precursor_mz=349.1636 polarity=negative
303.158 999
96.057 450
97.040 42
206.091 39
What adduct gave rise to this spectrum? [M+HCOO]-. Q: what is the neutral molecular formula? C14H20N6O2. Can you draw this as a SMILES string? O=C(Cc1cnnn1C)NC1CCCC1Oc1cnn(C)c1. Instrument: Bruker timsTOF Pro 2. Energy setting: 20/40/60 eV combined. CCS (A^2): 178.6.
